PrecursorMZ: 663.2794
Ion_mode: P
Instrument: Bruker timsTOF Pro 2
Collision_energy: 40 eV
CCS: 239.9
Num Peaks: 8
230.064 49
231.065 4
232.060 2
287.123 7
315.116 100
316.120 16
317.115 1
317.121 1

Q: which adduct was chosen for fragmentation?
[2M+H]+
What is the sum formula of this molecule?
C17H21N3O2S
Which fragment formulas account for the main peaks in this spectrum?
315.116 C17H19N2O2S+, 287.123 C16H19N2OS+, 230.064 C13H12NOS+
Please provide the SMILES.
CC(C(N)=O)N(C)C(=O)c1c(-n2cccc2)sc2c1CCCC2
